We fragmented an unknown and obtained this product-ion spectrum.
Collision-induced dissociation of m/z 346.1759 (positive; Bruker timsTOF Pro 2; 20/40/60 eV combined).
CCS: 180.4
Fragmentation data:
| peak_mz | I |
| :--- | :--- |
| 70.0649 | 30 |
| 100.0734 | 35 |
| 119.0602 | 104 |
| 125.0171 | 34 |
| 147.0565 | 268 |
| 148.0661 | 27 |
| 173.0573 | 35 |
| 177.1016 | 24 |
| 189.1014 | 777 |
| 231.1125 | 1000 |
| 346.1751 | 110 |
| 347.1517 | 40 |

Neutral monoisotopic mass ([M+H]+): 346.1759 - 1.0073 = 345.1686 Da
My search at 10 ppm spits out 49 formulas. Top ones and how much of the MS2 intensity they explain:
C18H23N3O4 -0.7 ppm, 94%
C11H23N9O2S -2.7 ppm, 97%
C11H20FN9O3 +3.8 ppm, 96%
C14H19N9O2 +7.1 ppm, 96%
Fragment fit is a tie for C18H23N3O4 and C11H23N9O2S. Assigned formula C18H23N3O4 (-0.7 ppm, RDBE 9).
Top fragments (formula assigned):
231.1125 C13H15N2O2+, loss of C5H9NO2
189.1014 C11H13N2O+, loss of C7H11NO3
147.0565 C8H7N2O+, loss of C10H17NO3
119.0602 C7H7N2+, loss of C11H17NO4
100.0734 C5H10NO+, loss of C13H14N2O3
Which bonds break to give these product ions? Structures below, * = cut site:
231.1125 *C(=O)CCn1c(=O)n(CCC)c2ccccc21
189.1014 *Cn1c(=O)n(CCC)c2ccccc21
Verdict: CCCn1c(=O)n(CCC(=O)N2CCCC2C(=O)O)c2ccccc21 (formula C18H23N3O4).
